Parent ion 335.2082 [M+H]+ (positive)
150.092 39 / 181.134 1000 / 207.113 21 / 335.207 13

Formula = C17H26N4O3
Smiles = CCN1CC(NC(=O)N(C)Cc2ncc(C)c(OC)c2C)CC1=O
Instrument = Bruker timsTOF Pro 2
Collision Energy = 20 eV
Ccs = 184.2
